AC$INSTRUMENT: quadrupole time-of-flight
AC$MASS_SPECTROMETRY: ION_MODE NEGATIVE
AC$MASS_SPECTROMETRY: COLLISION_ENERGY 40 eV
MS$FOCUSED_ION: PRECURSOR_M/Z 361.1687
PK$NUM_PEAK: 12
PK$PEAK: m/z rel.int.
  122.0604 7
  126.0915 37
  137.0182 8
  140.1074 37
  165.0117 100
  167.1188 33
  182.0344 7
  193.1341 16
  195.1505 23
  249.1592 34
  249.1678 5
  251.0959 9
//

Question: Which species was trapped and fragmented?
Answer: [M-H]-
Question: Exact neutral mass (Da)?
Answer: 362.1761
Question: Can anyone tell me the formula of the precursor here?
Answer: C20H26ClN2O2-
Question: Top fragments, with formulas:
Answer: 251.0959 C13H16ClN2O-, 249.1592 C14H21N2O2-, 195.1505 C11H19N2O-, 193.1341 C11H17N2O-, 167.1188 C9H15N2O-, 165.0117 C9H6ClO-, 140.1074 C8H14NO-, 126.0915 C7H12NO-
Question: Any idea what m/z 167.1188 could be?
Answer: C9H15N2O-
Question: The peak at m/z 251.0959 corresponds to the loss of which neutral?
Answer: C7H10O
Question: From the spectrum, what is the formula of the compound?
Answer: C20H27ClN2O2
Question: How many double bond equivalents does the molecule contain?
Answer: 8
Question: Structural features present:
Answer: amide; benzene ring; pyrrolidine; aryl chloride
Question: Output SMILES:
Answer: C1CCCC(C(=O)N2CCC(NC(=O)CCc3ccccc3Cl)C2)C1
Question: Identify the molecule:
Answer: 3-(2-chlorophenyl)-N-(1-cyclohexanecarbonylpyrrolidin-3-yl)propanamide
